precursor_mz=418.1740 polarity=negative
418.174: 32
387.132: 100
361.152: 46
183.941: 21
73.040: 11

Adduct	[M-H]-
Neutral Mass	419.1821
Formula	C22H24F3N3O2
Precursor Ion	C22H23F3N3O2-
Smiles	c1cc(C(F)(F)F)ccc1CNC(=O)c1cccc(C2CCCN(C(=O)NC)C2)c1
Name	N-METHYL-3-[3-({[4-(TRIFLUOROMETHYL)PHENYL]METHYL}CARBAMOYL)PHENYL]PIPERIDINE-1-CARBOXAMIDE
Instrument	Orbitrap ID-X
Collision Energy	NCE 30
